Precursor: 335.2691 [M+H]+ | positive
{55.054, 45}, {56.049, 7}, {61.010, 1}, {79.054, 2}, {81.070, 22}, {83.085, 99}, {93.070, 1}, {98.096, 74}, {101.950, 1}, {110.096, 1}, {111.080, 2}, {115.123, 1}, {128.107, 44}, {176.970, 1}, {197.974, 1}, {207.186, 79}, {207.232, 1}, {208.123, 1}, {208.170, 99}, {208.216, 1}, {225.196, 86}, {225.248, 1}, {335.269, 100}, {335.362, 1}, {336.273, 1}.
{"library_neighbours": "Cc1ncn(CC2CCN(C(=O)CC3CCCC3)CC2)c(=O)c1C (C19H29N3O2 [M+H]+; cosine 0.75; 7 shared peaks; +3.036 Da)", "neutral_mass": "334.2620", "formula": "C20H34N2O2", "precursor_ion": "C20H35N2O2+", "groups": "amide", "smiles": "C1CCC(NC(=O)C2CCCCC2)C(NC(=O)C2CCCCC2)C1", "instrument": "Orbitrap ID-X", "collision_energy": "stepped or merged NCE 20/30/60"}
